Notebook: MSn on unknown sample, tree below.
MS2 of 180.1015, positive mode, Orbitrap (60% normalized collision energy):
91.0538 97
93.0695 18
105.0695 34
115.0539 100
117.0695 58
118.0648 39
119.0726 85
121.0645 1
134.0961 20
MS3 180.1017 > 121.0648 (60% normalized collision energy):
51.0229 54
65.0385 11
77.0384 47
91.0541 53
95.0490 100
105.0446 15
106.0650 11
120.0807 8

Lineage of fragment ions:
C10H14NO2+ -(C2H5NO)-> C8H9O+
So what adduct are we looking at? [M+H]+
Molecular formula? C10H13NO2
Q: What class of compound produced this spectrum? Carboxylic acids and derivatives
Structure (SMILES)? Cc1cccc(CC(N)C(=O)O)c1
Common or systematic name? 3-Methyl-L-phenylalanine
